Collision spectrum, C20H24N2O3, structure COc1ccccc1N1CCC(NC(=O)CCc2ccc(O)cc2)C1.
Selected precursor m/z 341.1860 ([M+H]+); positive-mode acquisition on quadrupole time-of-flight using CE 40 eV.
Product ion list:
77.040	26	C6H5+
107.050	577	C7H7O+
120.045	52	C7H6NO+
133.053	159	C8H7NO+
136.076	159	C8H10NO+
144.081	36	C10H10N+
145.088	26	C10H11N+
146.061	20	C9H8NO+
148.076	68	C9H10NO+
160.076	107	C10H10NO+
161.084	203	C10H11NO+
174.092	55	C11H12NO+
176.108	999	C11H14NO+
191.119	23	C11H15N2O+
193.134	117	C11H17N2O+
